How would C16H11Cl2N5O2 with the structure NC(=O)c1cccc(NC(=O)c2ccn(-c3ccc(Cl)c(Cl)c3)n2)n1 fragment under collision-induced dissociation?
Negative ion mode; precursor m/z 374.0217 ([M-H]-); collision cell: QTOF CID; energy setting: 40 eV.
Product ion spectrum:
139.0303[5] [C9H3N2-] | 159.9725[49] | 183.9725[22] | 210.9842[100] [C9H5Cl2N2-]
Collision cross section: 193.6
